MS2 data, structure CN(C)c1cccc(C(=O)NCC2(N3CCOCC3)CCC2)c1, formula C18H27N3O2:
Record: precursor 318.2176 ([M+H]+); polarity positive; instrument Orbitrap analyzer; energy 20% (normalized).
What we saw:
<mass_to_charge>148.0754 154.1225 231.1493 318.2176</mass_to_charge>
<abundance>11 3 21 100</abundance>
<label>"C9H10NO+" "C9H16NO+" "C14H19N2O+" "C18H28N3O2+"</label>
